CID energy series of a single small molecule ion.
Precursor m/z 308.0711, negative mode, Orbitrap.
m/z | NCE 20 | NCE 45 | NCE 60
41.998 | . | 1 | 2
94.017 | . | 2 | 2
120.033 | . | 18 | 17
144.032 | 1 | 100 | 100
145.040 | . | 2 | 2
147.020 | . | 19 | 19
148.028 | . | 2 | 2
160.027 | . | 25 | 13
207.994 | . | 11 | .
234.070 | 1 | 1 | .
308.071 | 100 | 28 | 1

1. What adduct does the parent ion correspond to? [M-H]-
2. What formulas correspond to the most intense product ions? 207.994 C8H4N2O3S-
3. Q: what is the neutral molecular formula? C13H15N3O4S
4. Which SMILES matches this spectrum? S(=O)(=O)(c1ccc2[nH]c(=O)cnc2c1)N1CCCC(O)C1
